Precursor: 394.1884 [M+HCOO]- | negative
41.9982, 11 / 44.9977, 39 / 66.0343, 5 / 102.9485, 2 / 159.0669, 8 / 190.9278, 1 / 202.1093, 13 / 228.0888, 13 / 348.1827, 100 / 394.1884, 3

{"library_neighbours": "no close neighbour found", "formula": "C20H23N5O", "precursor_ion": "C21H24N5O3-", "fragments": "348.1827 C20H22N5O-; 228.0888 C11H10N5O-; 202.1093 C10H12N5-", "smiles": "c1ccccc1C(CC)C(=O)NCCNc1ccc(-n2cccc2)nn1", "instrument": "Orbitrap ID-X, MSn scans merged into one pseudo-MS2", "collision_energy": "stepped or merged NCE 15/20/40/60"}
